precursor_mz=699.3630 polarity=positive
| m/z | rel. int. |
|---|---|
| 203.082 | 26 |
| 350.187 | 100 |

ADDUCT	[2M+H]+
FORMULA	C21H23N3O2
GROUPS	amide, urea, benzene ring
SMILES	C1Cc2ccccc2CCN1C(=O)c1cccc(N2CCCNC2=O)c1
INSTRUMENT	Bruker timsTOF Pro 2
COLLISION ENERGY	40 eV
CCS	261.0
